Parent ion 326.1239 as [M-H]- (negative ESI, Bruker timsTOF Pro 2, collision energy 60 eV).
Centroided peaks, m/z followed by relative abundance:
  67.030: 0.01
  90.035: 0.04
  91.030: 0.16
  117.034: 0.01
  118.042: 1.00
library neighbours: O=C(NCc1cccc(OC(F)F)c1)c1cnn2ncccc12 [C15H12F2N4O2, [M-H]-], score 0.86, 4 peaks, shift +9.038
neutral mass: 327.1307
candidate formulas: C9H22FN7OS2 (+0.1 ppm), C14H16F3N5O (+1.5 ppm), C16H17N5O3 (-6.0 ppm), C14H21F4NOS (+9.7 ppm); 41 CHNOPSFCl formulas within 10 ppm
formula: C14H16F3N5O
precursor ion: C14H15F3N5O-
fragments: 118.042 C6H4N3-
smiles: FC(F)(F)CN1CCC(NC(=O)c2cnn3ccncc23)CC1
